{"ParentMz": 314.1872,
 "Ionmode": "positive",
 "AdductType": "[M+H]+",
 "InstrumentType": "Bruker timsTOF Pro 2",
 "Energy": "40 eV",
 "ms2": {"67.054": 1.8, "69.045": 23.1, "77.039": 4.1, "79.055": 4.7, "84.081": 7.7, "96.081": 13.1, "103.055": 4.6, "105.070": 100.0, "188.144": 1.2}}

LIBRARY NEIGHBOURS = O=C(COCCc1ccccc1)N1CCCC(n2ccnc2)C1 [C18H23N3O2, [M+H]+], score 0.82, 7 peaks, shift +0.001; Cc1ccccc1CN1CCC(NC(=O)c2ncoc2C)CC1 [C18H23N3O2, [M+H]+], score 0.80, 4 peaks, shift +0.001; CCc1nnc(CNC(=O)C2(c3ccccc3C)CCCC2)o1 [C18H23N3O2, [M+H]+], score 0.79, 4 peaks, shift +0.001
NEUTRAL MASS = 313.1790
FORMULA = C18H23N3O2
DIAGNOSTIC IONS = 77.039 = phenyl
SMILES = O=C(COCCc1ccccc1)NC1CCCC1n1ccnc1
